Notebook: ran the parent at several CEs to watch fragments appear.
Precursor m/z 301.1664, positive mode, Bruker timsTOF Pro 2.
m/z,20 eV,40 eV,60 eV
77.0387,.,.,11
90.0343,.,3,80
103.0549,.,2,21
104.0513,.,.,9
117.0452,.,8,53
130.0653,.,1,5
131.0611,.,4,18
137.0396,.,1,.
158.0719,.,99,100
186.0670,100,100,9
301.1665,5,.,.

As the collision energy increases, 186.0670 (C10H8N3O+) gives way to 158.0719 (C9H8N3+) as the dominant ion.
- which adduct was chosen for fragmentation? [M+H]+
- Dominant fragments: 186.0670 C10H8N3O+; 158.0719 C9H8N3+; 90.0343 C6H4N+; 77.0387 C6H5+
- What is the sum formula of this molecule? C16H20N4O2
- Can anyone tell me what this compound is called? 4-(5-methyl-4H-1,2,4-triazol-3-yl)-N-[(1s,3s)-3-ethoxycyclobutyl]benzamide
- Best-matching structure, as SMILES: CCOC1CC(NC(=O)c2ccc(-c3nnc(C)[nH]3)cc2)C1
